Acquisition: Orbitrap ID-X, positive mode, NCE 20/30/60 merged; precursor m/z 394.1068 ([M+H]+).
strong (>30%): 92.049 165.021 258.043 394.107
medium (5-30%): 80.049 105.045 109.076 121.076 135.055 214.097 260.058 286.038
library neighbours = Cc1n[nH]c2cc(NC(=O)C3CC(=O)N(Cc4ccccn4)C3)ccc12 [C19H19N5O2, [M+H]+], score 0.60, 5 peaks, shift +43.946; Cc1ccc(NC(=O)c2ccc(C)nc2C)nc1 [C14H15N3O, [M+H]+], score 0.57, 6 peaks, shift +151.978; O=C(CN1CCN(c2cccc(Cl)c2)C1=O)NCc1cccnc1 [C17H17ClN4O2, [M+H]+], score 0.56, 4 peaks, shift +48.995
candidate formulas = C15H13F2N7O4 (-0.5 ppm), C20H16ClN5O2 (+0.7 ppm), C15H21F2N3O3S2 (+0.7 ppm), C22H16FNO5 (-4.4 ppm); 77 CHNOPSFCl formulas within 5 ppm
formula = C20H16ClN5O2
fragments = 286.038 C14H9ClN3O2+; 258.043 C13H9ClN3O+; 165.021 C8H6ClN2+; 105.045 C6H5N2+; 92.049 C6H6N+
name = 1-{[5-(4-CHLOROPHENYL)-1,2,4-OXADIAZOL-3-YL]METHYL}-N-[(PYRIDIN-3-YL)METHYL]-1H-PYRROLE-2-CARBOXAMIDE
smiles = O=C(NCc1cccnc1)c1cccn1Cc1noc(-c2ccc(Cl)cc2)n1
